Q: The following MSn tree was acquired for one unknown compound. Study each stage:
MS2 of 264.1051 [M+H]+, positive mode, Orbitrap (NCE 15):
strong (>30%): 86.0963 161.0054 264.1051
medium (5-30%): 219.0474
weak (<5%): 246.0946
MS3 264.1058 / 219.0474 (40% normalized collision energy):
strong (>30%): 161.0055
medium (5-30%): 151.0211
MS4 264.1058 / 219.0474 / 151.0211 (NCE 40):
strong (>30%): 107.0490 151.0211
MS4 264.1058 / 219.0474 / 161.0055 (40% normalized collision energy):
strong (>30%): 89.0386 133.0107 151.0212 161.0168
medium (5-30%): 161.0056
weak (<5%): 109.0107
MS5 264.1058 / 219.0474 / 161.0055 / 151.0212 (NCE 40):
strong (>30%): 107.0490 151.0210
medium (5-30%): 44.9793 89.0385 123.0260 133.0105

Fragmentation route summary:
C14H18NO2S+, minus C2H7N gives C12H11O2S+, minus C3H6O gives C9H5OS+
formula	C14H17NO2S
smiles	CCN(CC(C)O)C(=O)c1ccc2sccc2c1
